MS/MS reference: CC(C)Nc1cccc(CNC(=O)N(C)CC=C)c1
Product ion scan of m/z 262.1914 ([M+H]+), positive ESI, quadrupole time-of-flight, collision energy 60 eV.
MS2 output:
**SMALL (up to 5%)** 80.050	120.081	129.070	130.066	131.086	146.097
**MEDIUM (5 to 30%)** 79.055	93.058	105.070	115.055	116.063	117.059
**LARGE (over 30%)** 77.039	89.039	90.047	91.055	106.066	118.065	132.081	133.089
Ion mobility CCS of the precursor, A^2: 166.3
